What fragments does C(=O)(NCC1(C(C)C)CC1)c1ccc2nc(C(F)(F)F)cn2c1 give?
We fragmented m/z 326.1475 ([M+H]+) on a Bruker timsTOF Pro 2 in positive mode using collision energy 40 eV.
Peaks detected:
326.1488|16% (C16H19F3N3O+); 306.1415|2% (C16H18F2N3O+); 284.1011|2% (C13H13F3N3O+); 268.0699|3% (C12H9F3N3O+); 254.0539|6% (C11H7F3N3O+); 242.0544|15% (C10H7F3N3O+); 241.0464|5%; 230.0544|100% (C9H7F3N3O+); 222.0482|6% (C10H6F2N3O+); 215.0432|8% (C9H6F3N2O+); 210.0478|62% (C9H6F2N3O+); 195.0371|3% (C9H5F2N2O+); 186.0402|12% (C8H5F3N2+); 185.0330|10% (C8H4F3N2+); 167.0421|6% (C8H5F2N2+)
CCS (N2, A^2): 180.5
